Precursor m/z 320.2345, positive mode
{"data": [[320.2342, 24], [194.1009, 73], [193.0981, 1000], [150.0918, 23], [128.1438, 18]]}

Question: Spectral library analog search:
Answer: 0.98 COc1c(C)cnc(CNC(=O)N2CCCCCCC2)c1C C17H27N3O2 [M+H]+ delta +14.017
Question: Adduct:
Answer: [M+H]+
Question: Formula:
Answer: C18H29N3O2
Question: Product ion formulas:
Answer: 193.0981 C10H13N2O2+
Question: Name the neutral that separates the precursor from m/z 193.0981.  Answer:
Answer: C8H17N
Question: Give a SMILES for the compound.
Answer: N(C)(C(=O)NCc1ncc(C)c(OC)c1C)C1CCCCCC1
Question: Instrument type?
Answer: Bruker timsTOF Pro 2
Question: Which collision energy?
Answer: 20 eV
Question: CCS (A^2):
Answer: 184.6
